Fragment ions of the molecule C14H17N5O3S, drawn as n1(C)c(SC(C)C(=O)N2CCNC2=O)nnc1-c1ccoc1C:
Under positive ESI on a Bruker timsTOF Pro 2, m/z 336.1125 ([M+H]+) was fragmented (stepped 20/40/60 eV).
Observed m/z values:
strong (>30%): 87.057 [C3H7N2O+] 141.067 [C6H9N2O2+] 250.065 [C11H12N3O2S+] 336.113 [C14H18N5O3S+]
medium (5-30%): 99.056 [C4H7N2O+] 108.045 [C6H6NO+] 196.055 [C8H10N3OS+]
weak (<5%): 109.030 [C6H5O2+] 177.067 222.070 [C10H12N3OS+]
